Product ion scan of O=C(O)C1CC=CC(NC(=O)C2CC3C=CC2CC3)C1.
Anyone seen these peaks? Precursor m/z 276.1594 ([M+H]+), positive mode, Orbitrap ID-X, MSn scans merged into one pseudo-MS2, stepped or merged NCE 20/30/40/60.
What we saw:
strong (>30%): 79.0541 [C6H7+] 152.1070 [C9H14NO+] 276.1598 [C16H22NO3+]
medium (5-30%): 44.0131 [CH2NO+] 67.0542 [C5H7+] 81.0698 [C6H9+] 107.0855 [C8H11+] 109.1012 [C8H13+] 125.0597 [C7H9O2+] 258.1490 [C16H20NO2+]
weak (<5%): 72.0443 [C3H6NO+] 106.0651 [C7H8N+]
